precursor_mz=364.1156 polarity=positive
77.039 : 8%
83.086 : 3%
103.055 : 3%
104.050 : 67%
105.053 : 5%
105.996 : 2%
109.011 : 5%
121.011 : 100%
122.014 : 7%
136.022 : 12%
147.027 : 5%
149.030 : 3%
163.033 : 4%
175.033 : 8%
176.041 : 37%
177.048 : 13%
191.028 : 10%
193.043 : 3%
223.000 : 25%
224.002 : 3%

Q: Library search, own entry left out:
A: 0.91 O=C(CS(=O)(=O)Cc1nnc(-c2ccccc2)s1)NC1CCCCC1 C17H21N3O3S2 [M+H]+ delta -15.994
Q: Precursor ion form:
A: [M+H]+
Q: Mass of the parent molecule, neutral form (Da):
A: 363.1075
Q: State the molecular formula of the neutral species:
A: C17H21N3O2S2
Q: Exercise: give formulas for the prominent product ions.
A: 223.000 C9H7N2OS2+; 176.041 C9H8N2S+; 175.033 C9H7N2S+
Q: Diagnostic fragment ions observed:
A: 77.039 = phenyl
Q: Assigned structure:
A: O=C(CS(=O)Cc1nnc(-c2ccccc2)s1)NC1CCCCC1
Q: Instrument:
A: Bruker timsTOF Pro 2
Q: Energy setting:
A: 60 eV
Q: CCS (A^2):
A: 187.8
